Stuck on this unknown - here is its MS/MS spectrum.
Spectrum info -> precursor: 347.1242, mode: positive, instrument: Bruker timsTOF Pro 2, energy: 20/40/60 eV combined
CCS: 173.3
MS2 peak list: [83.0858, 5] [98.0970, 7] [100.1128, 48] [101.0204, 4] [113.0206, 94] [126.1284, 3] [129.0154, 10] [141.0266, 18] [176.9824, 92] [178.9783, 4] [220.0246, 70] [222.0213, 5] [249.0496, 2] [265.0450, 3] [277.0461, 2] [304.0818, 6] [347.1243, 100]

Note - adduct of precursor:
[M+H]+
Fragment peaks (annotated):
220.0246 C8H8F2NO2S+; 176.9824 C6H3F2O2S+; 113.0206 C6H3F2+; 100.1128 C6H14N+; 98.0970 C6H12N+
Neutral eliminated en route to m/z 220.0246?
C7H13NO
Q: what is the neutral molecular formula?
C15H20F2N2O3S
Determine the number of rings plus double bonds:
6
Can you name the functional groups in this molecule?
amide; sulfonamide; benzene ring; piperidine; aryl fluoride
Tentative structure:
CC(NS(=O)(=O)c1cc(F)ccc1F)C(=O)N1CCCCC1C
